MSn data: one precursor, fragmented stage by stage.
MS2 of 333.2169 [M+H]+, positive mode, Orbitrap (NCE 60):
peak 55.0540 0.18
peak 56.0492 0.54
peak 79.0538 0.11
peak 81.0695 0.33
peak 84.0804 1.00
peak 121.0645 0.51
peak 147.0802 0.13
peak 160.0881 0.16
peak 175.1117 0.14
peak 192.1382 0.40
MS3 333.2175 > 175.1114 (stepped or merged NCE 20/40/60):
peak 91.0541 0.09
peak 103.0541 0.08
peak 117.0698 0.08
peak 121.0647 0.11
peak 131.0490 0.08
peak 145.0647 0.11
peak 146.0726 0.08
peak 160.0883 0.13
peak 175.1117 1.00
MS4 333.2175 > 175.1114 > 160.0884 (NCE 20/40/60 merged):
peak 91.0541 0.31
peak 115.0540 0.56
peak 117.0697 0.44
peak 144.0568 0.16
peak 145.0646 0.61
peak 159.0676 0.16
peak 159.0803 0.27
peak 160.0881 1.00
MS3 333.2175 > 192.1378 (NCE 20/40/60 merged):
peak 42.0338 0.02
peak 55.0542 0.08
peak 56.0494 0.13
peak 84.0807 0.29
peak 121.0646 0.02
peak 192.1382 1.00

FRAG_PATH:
C19H29N2O3+ -(C7H14N2O2)-> C12H15O+ -(CH3)-> C11H12O+
C19H29N2O3+ -(C7H11NO2)-> C12H18NO+
Question: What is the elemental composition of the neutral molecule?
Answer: C19H28N2O3
Question: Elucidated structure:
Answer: COc1cccc(C2CCN(C(=O)NC3CCC(O)CC3)CC2)c1
